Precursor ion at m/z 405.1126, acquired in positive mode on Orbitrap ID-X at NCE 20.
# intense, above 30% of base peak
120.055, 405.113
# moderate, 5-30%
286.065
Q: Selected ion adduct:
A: [M+H]+
Q: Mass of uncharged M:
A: 404.1055
Q: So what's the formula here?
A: C20H16N6O2S
Q: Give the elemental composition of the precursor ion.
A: C20H17N6O2S+
Q: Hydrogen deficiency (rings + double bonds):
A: 16
Q: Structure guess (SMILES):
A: Cc1sc(NC(=O)c2nccn3ccnc23)nc1-c1ccc2c(c1)CCC(=O)N2
